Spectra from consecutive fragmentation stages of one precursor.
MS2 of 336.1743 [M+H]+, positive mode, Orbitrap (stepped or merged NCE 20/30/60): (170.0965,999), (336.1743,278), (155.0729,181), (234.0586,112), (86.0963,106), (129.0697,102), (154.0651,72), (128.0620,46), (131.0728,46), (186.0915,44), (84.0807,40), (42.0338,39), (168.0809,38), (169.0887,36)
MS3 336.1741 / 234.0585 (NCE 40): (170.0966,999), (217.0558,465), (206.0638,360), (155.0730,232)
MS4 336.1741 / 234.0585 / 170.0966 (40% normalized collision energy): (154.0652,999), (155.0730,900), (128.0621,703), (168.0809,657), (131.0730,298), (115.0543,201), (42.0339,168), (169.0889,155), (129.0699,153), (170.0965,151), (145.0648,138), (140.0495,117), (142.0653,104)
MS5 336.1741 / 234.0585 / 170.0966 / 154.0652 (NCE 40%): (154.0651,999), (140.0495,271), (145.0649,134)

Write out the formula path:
C17H26N3O2S+, minus C5H14N2 gives C12H12NO2S+, minus O2S gives C12H12N+, minus CH4 gives C11H8N+
Proposed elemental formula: C17H25N3O2S. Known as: Dansylcadaverine. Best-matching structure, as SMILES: C(CCCN)CNS(=O)(=O)c1cccc2c(N(C)C)cccc12.
